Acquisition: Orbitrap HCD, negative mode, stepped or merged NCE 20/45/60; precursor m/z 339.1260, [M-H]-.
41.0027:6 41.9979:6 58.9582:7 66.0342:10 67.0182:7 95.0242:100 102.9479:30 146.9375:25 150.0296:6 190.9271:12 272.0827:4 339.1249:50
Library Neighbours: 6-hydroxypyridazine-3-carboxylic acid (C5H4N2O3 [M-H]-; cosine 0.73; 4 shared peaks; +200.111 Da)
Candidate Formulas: C18H17FN4O2 (-0.8 ppm), C13H18ClFN8 (+1.7 ppm), C11H22F5N2O2P (-1.8 ppm), C13H26ClN2O4P (+4.1 ppm); 30 CHNOPSFCl formulas within 5 ppm
Formula: C18H17FN4O2
Fragments: 41.9979 CNO-; 41.0027 C2HO-
Smiles: C(=O)(NCC(Cc1cccc(F)c1)n1cccc1)c1ccc(=O)[nH]n1
